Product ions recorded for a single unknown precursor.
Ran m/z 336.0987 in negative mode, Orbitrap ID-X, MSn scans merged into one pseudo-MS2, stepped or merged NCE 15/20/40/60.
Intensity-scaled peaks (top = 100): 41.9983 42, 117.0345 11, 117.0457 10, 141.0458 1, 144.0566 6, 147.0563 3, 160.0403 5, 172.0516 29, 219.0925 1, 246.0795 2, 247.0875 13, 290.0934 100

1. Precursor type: [M+HCOO]-
2. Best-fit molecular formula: C17H13N3O2
3. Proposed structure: O=C(NCc1nc2ccccc2[nH]1)c1coc2ccccc12
